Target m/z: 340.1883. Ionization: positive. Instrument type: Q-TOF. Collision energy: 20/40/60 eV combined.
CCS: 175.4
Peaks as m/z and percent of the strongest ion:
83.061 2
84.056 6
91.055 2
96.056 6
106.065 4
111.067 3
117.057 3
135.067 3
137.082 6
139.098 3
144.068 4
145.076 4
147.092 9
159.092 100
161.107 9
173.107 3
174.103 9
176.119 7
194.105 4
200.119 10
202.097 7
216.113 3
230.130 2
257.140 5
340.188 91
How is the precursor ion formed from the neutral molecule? [M+H]+. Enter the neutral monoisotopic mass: 339.1808. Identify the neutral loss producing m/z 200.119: C5H8N4O. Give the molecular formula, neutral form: C17H21N7O. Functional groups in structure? amide; secondary amine; benzene ring; imidazole. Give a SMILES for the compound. Cc1cccc2nc(CNC(=O)C3Cn4c(C)nnc4CN3)n(C)c12.
